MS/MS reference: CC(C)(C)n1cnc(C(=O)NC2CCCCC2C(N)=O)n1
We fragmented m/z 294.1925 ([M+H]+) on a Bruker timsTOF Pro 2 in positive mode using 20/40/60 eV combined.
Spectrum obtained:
77.039 5 C6H5+
79.055 25 C6H7+
81.071 59 C6H9+
96.020 12 C3H2N3O+
109.065 92 C7H9O+
113.046 20 C3H5N4O+
169.109 10 C7H13N4O+
221.104 100 C10H13N4O2+
277.167 79 C14H21N4O2+
